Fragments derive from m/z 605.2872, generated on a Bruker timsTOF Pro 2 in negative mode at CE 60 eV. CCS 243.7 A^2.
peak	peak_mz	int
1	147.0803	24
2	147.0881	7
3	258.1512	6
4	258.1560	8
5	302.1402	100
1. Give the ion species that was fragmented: [2M-H]-
2. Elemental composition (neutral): C17H21NO4
3. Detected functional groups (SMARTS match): carboxylic acid, amide, benzene ring, piperidine
4. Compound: 1-(3,3-dimethyl-2,3-dihydro-1-benzofuran-7-carbonyl)piperidine-4-carboxylic acid
5. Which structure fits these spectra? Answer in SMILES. C1(C)(C)COc2c(C(=O)N3CCC(C(=O)O)CC3)cccc21
